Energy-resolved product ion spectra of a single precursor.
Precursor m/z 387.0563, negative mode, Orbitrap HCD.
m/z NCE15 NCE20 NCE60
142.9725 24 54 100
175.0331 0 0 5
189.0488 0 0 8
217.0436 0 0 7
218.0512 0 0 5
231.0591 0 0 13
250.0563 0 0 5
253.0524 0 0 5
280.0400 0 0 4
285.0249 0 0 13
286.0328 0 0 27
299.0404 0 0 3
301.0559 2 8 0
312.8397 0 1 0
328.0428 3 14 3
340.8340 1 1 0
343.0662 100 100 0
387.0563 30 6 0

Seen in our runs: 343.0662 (C18H16ClN2OS-) tops the low-energy scan, 142.9725 (C6H4ClS-) tops the high-energy scan.
Note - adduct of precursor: [M-H]-
Dominant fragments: 343.0662 C18H16ClN2OS-; 328.0428 C17H13ClN2OS-; 285.0249 C15H10ClN2S-; 231.0591 C12H11N2OS-; 142.9725 C6H4ClS-
Elemental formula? C19H17ClN2O3S
Structure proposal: CC(=O)Nc1cccc2c1c(Sc1ccc(Cl)cc1)c(C)n2CC(=O)O
